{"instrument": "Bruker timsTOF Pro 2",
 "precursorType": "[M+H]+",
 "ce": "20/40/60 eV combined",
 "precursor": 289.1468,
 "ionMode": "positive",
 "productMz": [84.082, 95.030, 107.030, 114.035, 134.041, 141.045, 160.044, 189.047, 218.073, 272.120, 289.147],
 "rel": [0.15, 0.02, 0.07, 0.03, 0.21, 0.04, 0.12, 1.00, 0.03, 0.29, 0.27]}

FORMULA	C15H17FN4O
NAME	1-[1-(3-fluorophenyl)-1H-pyrazole-3-carbonyl]piperidin-3-amine
SMILES	NC1CCCN(C(=O)c2ccn(-c3cccc(F)c3)n2)C1
